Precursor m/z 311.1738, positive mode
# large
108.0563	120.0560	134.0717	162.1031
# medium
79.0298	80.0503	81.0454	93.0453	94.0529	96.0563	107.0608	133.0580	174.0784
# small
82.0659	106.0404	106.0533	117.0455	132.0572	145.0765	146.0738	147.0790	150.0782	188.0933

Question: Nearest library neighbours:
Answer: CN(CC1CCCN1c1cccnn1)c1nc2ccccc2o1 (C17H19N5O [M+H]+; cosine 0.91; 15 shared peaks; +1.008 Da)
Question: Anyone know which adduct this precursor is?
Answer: [M+H]+
Question: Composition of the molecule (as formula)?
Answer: C15H18N8
Question: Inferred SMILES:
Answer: Cn1ncc2c(NCC3CCCN3c3cccnn3)ncnc21
Question: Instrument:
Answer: Bruker timsTOF Pro 2
Question: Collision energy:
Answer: 60 eV
Question: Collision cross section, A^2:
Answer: 170.8
